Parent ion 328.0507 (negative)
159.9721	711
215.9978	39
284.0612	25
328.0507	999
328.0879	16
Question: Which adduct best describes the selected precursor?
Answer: [M-H]-
Question: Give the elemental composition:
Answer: C15H17Cl2NO3
Question: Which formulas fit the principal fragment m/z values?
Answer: 215.9978 C9H8Cl2NO-; 159.9721 C6H4Cl2N-
Question: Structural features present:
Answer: lactone; amide; benzene ring; aryl chloride
Question: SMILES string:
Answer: CC1CC(CC(C)C(=O)Nc2cc(Cl)ccc2Cl)C(=O)O1
Question: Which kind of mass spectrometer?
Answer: Orbitrap ID-X
Question: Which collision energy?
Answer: NCE 20%
